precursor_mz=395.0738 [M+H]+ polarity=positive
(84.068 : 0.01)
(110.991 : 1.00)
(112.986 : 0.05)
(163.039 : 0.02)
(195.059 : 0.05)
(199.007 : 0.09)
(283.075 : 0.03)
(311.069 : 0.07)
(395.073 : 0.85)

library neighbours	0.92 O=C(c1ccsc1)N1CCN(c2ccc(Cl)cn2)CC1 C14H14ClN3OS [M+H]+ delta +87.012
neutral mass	394.0657
formula	C17H18N2O5S2
fragments	311.069 C13H15N2O5S+; 199.007 C8H7O4S+; 195.059 C9H11N2OS+; 110.991 C5H3OS+
groups	amide, sulfonamide, benzene ring, piperazine, thiophene
smiles	O=C(c1cccs1)N1CCN(S(=O)(=O)c2ccc3c(c2)OCCO3)CC1
instrument	Bruker timsTOF Pro 2
collision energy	20 eV
ccs	189.0
